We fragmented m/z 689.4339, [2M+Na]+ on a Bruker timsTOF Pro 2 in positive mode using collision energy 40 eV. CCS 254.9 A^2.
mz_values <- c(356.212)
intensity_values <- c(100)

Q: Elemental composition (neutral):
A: C19H28FN3O
Q: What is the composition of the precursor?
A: C38H56F2N6NaO2+
